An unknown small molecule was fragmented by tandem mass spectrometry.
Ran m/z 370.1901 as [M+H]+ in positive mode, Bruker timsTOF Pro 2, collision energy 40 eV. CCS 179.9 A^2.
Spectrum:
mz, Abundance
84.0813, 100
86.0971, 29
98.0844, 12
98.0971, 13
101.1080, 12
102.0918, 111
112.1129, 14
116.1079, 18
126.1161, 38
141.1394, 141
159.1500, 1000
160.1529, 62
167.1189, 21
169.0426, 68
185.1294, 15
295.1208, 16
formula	C18H28ClN3O3
smiles	COc1ccc(CCNC(=O)N2CCN(CC(C)O)C(C)C2)c(Cl)c1
name	N-[2-(2-chloro-4-methoxyphenyl)ethyl]-4-(2-hydroxypropyl)-3-methylpiperazine-1-carboxamide
